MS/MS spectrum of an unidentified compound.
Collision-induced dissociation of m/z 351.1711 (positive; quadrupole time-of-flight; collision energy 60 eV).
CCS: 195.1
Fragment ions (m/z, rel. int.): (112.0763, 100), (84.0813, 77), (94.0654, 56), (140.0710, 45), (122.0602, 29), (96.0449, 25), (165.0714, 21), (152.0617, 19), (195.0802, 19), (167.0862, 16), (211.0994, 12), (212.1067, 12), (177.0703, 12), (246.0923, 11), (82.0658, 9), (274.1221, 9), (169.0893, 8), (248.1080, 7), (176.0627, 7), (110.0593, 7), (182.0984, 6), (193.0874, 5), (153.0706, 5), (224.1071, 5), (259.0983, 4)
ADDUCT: [M+H]+
FORMULA: C21H22N2O3
SMILES: CN1CCC(C(=O)Nc2cccc(-c3ccc4c(c3)CCO4)c2)CC1=O
